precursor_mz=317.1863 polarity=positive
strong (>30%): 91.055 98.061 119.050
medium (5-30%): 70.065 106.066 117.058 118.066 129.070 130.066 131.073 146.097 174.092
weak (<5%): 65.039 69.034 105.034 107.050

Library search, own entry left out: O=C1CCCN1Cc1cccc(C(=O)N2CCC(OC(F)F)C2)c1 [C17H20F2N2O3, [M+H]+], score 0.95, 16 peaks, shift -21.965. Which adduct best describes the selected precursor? [M+H]+. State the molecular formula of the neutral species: C18H24N2O3. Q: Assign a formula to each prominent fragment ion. 119.050 C8H7O+, 98.061 C5H8NO+, 91.055 C7H7+. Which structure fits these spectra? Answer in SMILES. C1C(C)OCCCN1C(=O)c1cccc(CN2CCCC2=O)c1. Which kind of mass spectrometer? Bruker timsTOF Pro 2. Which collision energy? 60 eV. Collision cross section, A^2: 174.6.
